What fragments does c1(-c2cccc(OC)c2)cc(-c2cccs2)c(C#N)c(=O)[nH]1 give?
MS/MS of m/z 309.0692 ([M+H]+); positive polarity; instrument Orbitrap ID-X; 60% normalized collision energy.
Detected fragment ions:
* 309.0703 | 8
* 294.0467 | 16
* 293.0390 | 12
* 291.0597 | 8
* 276.0362 | 19
* 266.0516 | 100
* 248.0410 | 84
* 240.0359 | 24
* 238.0564 | 8
* 237.0487 | 8
* 133.0523 | 10
